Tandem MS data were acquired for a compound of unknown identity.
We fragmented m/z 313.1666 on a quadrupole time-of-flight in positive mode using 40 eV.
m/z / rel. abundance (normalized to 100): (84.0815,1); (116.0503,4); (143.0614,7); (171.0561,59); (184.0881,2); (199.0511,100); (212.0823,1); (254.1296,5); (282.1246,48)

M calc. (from [M+H]+): 313.1666 - 1.0073 = 312.1593 Da
The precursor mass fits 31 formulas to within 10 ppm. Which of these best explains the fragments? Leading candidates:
C17H20N4O2 +2.2 ppm, 100%
C9H24N6O4S +4.3 ppm, 95%
C12H21ClN8 +5.0 ppm, 96%
The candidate C17H20N4O2 wins on explained fragment intensity; error +2.2 ppm, RDBE 10.
Working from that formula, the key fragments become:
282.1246 C16H16N3O2+, loss of methylamine (CH5N)
254.1296 C15H16N3O+, loss of C2H5NO
199.0511 C11H7N2O2+, loss of C6H14N2
171.0561 C10H7N2O+, loss of C7H14N2O
143.0614 C9H7N2+, loss of C8H14N2O2
116.0503 C8H6N+, loss of C9H15N3O2
Putative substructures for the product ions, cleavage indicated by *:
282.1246 *CC1CCCN1C(=O)c1cccc(Oc2cnccn2)c1
199.0511 *C(=O)c1cccc(Oc2cnccn2)c1
171.0561 *c1cccc(Oc2cnccn2)c1
So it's CNCC1CCCN1C(=O)c1cccc(Oc2cnccn2)c1, which fits C17H20N4O2.
